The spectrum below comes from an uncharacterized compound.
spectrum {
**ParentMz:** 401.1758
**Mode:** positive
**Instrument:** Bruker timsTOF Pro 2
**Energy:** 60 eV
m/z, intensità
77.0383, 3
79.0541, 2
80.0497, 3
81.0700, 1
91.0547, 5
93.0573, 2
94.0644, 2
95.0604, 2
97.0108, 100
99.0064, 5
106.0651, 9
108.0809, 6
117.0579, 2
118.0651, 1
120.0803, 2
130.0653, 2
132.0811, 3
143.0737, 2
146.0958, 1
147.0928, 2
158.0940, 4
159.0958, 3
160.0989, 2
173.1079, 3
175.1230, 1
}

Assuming [M+H]+, what neutral mass results? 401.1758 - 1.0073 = 400.1685 Da.
The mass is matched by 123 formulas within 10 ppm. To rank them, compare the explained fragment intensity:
C19H24N6O2S +0.9 ppm, 100%
C16H25FN6O3S -1.9 ppm, 100%
C17H29N4O3PS -3.2 ppm, 100%
C10H26FN10O2PS +0.7 ppm, 99%
C18H26ClFN4O3 +1.9 ppm, 98%
Candidate C19H24N6O2S preferred (+0.9 ppm, RDBE 11); candidates such as C16H25FN6O3S achieve the same coverage only with more heteroatom kinds.
So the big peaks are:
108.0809 C7H10N+, loss of C12H15N5O2S
106.0651 C7H8N+, loss of C12H17N5O2S
97.0108 C5H5S+, loss of C14H20N6O2
91.0547 C7H7+, loss of C12H18N6O2S
Record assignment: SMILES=CC(=O)N(Cc1ccsc1)C1CC12CCN(C(=O)C1(n3cnnn3)CC1)CC2; formula=C19H24N6O2S
